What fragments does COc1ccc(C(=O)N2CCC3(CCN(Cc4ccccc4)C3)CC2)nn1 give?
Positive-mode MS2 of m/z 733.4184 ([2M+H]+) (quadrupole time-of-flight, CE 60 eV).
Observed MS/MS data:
91.0549 12 C7H7+
229.1710 2 C15H21N2+
275.1556 2
365.1953 3 C21H25N4O2+
367.2125 100 C21H27N4O2+
